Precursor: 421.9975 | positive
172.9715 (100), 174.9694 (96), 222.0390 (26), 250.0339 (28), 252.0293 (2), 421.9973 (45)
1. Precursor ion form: [M+H]+
2. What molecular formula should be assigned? C17H13BrFN3O2S
3. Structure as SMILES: Cc1sc(=O)n(CC(=O)Nc2ccncc2Br)c1-c1ccc(F)cc1
4. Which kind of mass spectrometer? Bruker timsTOF Pro 2
5. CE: 20 eV
6. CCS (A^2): 189.5
